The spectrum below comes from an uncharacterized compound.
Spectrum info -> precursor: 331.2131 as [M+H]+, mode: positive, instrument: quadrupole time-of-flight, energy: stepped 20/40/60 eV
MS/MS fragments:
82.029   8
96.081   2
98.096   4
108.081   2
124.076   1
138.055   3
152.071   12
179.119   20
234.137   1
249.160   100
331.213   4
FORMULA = C18H26N4O2
SMILES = Cc1noc(C(C)C)c1C(=O)N1CCCCC1Cn1cc(C)cn1
